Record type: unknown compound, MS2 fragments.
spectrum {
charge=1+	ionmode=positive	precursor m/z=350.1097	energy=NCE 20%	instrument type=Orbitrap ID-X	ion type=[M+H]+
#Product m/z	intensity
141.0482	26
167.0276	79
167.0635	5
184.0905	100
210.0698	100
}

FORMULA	C15H19N5OS2
SMILES	O=C(Nc1nc(C2CC2)cs1)NC1CCN(c2nccs2)CC1
